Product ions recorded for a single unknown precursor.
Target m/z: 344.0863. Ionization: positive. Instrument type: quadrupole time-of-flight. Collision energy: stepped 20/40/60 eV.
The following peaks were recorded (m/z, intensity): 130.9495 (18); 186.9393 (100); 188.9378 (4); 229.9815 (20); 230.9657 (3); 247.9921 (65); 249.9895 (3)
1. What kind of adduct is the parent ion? [M+H]+
2. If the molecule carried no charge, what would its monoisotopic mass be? 343.0783
3. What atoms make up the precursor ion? C15H23BrNO3+
4. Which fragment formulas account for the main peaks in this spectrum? 247.9921 C8H11BrNO3+; 229.9815 C8H9BrNO2+; 186.9393 C6H4BrO2+; 130.9495 C4H4Br+
5. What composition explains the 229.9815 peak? C8H9BrNO2+
6. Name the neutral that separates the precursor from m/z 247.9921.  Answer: C7H12
7. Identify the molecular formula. C15H22BrNO3
8. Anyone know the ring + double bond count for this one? 5
9. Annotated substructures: amide; furan; aryl bromide
10. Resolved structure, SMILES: Cc1cc(Br)oc1C(=O)NCCOC1CCCCCC1
